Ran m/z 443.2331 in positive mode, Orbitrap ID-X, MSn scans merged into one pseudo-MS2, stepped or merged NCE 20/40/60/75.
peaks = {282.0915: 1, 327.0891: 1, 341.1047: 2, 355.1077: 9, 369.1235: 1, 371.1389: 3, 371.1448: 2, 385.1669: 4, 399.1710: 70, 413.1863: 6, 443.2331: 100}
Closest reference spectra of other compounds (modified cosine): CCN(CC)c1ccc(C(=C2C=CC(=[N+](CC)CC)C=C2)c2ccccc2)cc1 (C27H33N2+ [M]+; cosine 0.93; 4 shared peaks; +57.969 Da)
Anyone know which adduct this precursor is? [M]+
Molecular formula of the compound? C28H31N2O3+
What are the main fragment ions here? 413.1863 C26H25N2O3+, 399.1710 C25H23N2O3+, 385.1669 C25H23NO3+
Name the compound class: Organoheterocyclic compounds > Benzopyrans > 1-benzopyrans
Can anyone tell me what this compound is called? Rhodamine B cation
Annotation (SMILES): CCN(CC)c1ccc2c(-c3ccccc3C(=O)O)c3ccc(=[N+](CC)CC)cc-3oc2c1
